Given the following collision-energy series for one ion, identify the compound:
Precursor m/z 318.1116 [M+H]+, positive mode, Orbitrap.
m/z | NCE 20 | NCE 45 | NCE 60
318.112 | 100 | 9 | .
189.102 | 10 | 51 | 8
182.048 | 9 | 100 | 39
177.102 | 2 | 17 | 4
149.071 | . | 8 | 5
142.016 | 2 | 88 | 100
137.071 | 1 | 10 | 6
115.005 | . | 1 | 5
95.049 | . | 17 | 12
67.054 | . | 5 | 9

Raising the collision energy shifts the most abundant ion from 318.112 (C15H17ClN5O+) to 142.016 (C5H5ClN3+).
formula	C15H16ClN5O
smiles	O=c1ccc(C2CC2)nn1CC1CN(c2ncc(Cl)cn2)C1
